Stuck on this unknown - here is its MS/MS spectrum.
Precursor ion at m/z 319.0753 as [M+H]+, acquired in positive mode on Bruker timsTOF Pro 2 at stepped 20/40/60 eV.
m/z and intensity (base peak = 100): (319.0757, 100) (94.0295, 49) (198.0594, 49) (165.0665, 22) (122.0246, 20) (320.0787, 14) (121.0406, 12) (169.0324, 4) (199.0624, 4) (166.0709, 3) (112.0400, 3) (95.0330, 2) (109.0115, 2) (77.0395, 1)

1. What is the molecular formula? C15H14N2O4S
2. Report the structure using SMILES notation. O=C(c1ncccc1O)N1CCS(=O)(=O)c2ccccc2C1
